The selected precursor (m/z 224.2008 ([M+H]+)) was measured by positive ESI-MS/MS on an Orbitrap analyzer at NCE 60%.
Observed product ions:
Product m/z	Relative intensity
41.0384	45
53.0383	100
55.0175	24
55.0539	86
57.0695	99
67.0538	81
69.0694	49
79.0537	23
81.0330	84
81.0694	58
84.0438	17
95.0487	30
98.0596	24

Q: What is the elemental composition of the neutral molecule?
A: C14H25NO
Q: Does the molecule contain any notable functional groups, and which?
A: amide
Q: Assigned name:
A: Pellitorine
Q: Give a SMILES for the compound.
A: CCCCCC=CC=CC(=O)NCC(C)C
Q: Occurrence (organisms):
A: Piper longum, Zanthoxylum gilletii, Piper nigrum and 36 more
